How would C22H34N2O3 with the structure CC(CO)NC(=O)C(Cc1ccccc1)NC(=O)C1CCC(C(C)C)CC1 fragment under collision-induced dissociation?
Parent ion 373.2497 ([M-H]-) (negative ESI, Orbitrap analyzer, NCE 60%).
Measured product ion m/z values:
MZ: 41.9979; 98.0239; 131.0492; 146.0599; 168.1380; 202.0858
Int.: 100; 6; 21; 14; 48; 11
annotation: CNO-; -; C9H7O-; C9H8NO-; C10H18NO-; C12H12NO2-
